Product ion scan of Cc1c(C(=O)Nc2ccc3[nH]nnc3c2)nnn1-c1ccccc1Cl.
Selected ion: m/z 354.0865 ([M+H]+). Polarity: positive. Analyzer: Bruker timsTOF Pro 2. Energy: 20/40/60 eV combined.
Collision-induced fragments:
| m/z | rel. int. | ion |
|---|---|---|
| 161.0463 | 100 | C7H5N4O+ |
| 354.0868 | 99 | C16H13ClN7O+ |
| 152.0265 | 57 |  |
| 145.0512 | 39 | C7H5N4+ |
| 326.0808 | 35 |  |
| 111.0000 | 35 | C6H4Cl+ |
| 105.0451 | 33 |  |
| 130.0654 | 29 |  |
| 164.0263 | 28 |  |
| 131.0727 | 25 |  |
| 154.0282 | 25 |  |
| 192.0215 | 24 |  |
| 90.0341 | 18 |  |
| 119.0483 | 16 |  |
| 134.0590 | 12 |  |
